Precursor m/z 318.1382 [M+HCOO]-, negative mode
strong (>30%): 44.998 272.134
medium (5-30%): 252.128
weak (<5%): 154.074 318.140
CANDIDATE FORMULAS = C11H17F2N5O (-0.4 ppm), C13H23NO3S (+0.5 ppm), C14H16FN5 (+3.7 ppm), C10H21F2NO5 (+4.5 ppm), C8H18F3N5O2 (-4.6 ppm); 6 CHNOPSFCl formulas within 5 ppm
FORMULA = C11H17F2N5O
GROUPS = urea
SMILES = Cn1nncc1CNC(=O)NC1CCC(F)(F)CC1
NAME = 1-(4,4-difluorocyclohexyl)-3-[(1-methyl-1H-1,2,3-triazol-5-yl)methyl]urea
INSTRUMENT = Orbitrap ID-X
COLLISION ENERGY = NCE 20
